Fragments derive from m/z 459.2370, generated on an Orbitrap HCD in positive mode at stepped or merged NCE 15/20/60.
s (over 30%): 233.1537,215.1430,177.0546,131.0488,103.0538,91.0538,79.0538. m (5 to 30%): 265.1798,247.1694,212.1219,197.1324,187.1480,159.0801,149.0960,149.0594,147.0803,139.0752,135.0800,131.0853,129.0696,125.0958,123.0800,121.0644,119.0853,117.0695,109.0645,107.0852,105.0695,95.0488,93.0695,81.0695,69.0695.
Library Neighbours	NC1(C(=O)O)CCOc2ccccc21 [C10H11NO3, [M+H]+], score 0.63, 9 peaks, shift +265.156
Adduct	[M+H]+
Formula	C26H34O7
Fragments	233.1537 C15H21O2+; 215.1430 C15H19O+; 177.0546 C10H9O3+; 131.0488 C9H7O+; 105.0695 C8H9+; 103.0538 C8H7+; 91.0538 C7H7+; 79.0538 C6H7+
Diagnostic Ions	69.0695 = prenyl cation
Groups	carboxylic acid, ester, methoxy, epoxide, prenyl
Smiles	COC1C(OC(=O)C=CC=CC=CC=CC(=O)O)CCC2(CO2)C1C1(C)OC1CC=C(C)C
Name	fumagillin
Main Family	Trichocomaceae
